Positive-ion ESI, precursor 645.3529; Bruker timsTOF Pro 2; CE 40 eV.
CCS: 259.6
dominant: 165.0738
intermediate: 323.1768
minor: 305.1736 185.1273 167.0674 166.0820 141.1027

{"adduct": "[2M+H]+", "formula": "C17H26N2O2S", "precursor_ion": "C34H53N4O4S2+", "fragments": "185.1273 C9H17N2O2+, 165.0738 C10H13S+, 141.1027 C7H13N2O+", "groups": "alcohol; urea; thioether; benzene ring", "smiles": "CCSc1ccc(C(C)NC(=O)NCC2CCC(O)C2)cc1"}
